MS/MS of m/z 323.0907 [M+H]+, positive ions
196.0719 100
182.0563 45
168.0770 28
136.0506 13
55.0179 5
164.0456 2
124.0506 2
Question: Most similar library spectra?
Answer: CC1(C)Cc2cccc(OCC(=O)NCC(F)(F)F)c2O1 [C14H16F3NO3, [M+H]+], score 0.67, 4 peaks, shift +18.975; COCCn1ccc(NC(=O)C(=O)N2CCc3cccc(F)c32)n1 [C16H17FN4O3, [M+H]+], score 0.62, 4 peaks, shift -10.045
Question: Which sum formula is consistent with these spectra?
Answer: C14H15ClN4O3
Question: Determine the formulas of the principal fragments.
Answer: 196.0719 C8H10N3O3+, 182.0563 C7H8N3O3+, 168.0770 C7H10N3O2+, 136.0506 C6H6N3O+
Question: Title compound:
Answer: 2-[2-AMINO-4-(METHOXYMETHYL)-6-OXO-1,6-DIHYDROPYRIMIDIN-1-YL]-N-(4-CHLOROPHENYL)ACETAMIDE
Question: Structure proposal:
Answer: COCc1cc(=O)n(CC(=O)Nc2ccc(Cl)cc2)c(N)n1
Question: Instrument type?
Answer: Orbitrap ID-X
Question: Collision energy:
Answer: 30% (normalized)
